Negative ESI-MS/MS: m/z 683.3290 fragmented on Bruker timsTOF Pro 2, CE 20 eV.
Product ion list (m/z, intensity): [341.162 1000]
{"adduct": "[2M-H]-", "formula": "C18H22N4O3", "fragments": "341.162 C18H21N4O3-"}
